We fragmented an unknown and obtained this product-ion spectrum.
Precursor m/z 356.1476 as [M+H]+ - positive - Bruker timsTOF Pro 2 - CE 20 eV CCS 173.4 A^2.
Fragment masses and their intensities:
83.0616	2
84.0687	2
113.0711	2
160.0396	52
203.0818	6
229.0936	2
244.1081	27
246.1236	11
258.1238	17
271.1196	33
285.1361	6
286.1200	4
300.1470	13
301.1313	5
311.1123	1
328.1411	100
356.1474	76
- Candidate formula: C16H17N7O3
- Detected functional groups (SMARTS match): amide, pyridine, piperazine, furan
- Name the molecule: 1-(4-{5-methylfuro[3,2-b]pyridine-2-carbonyl}piperazin-1-yl)-2-(1H-1,2,3,4-tetrazol-1-yl)ethan-1-one
- Putative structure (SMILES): Cc1ccc2oc(C(=O)N3CCN(C(=O)Cn4cnnn4)CC3)cc2n1
